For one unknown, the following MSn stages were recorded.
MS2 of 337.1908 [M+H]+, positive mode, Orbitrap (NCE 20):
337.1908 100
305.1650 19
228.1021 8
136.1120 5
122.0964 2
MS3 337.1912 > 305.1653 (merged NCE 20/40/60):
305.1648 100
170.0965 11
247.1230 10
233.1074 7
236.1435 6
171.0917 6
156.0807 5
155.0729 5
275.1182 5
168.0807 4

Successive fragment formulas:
C21H25N2O2+ -(CH4O)-> C20H21N2O+
{"formula": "C21H24N2O2", "class": "Alkaloids and derivatives / Plumeran-type alkaloids", "np_class": "Alkaloids; Tryptophan alkaloids; Aspidosperma type", "smiles": "CCC12C=CCN3CCC4(C(=C(C(=O)OC)C1)Nc1ccccc14)C32", "name": "Tabersonine", "reported_from": "Catharanthus roseus, Voacanga africana, Tabernaemontana divaricata, Tabernaemontana dichotoma, among others"}
